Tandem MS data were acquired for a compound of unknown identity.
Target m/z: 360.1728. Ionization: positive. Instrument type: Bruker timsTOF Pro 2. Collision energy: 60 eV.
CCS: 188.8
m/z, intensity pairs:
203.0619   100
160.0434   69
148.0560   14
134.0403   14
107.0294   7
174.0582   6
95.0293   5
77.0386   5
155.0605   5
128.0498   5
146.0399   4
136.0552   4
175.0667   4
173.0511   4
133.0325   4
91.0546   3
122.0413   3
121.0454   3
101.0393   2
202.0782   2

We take [M+H]+, so the intact neutral weighs 360.1728 - 1.0073 = 359.1655 Da.
64 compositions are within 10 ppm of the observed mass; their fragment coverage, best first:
C19H22FN3O3 +2.8 ppm, 100%
C13H23FN7O2P +5.7 ppm, 99%
C11H21N9O5 -2.9 ppm, 85%
C10H24F2N7O3P +2.5 ppm, 81%
C20H26NO3P +1.4 ppm, 78%
In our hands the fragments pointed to C19H22FN3O3: +2.8 ppm, RDBE 10.
Sub-formulas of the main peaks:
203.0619 C11H8FN2O+, loss of C8H15NO2
160.0434 C9H5FN2+, loss of C10H18NO3
155.0605 C10H7N2+, loss of C9H16FNO3
95.0293 C6H4F+, loss of C13H19N3O3
77.0386 C6H5+, loss of C13H18FN3O3; phenyl
Which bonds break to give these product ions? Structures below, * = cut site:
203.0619 *C(=O)c1cc(C)n(-c2cccc(F)c2)n1
160.0434 *c1cc(*)n(-c2cccc(F)c2)n1
155.0605 *c1cccc(-n2nc(*)cc2C)c1
95.0293 *c1cccc(F)c1
Taken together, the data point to Cc1cc(C(=O)NC2CC(O)C23CCOCC3)nn1-c1cccc(F)c1 (C19H22FN3O3).
